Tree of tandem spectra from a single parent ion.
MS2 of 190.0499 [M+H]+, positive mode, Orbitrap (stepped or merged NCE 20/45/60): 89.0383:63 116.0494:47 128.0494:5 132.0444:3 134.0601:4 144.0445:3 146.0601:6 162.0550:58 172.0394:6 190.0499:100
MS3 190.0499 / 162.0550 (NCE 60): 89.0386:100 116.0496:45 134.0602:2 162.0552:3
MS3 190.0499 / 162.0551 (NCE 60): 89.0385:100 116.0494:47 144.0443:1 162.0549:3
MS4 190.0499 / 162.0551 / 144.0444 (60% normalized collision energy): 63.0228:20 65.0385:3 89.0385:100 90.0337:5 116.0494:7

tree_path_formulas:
C10H8NO3+, minus CO gives C9H8NO2+, minus H2O gives C9H6NO+
{"formula": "C10H7NO3", "smiles": "O=C(O)c1ncc2ccccc2c1O"}
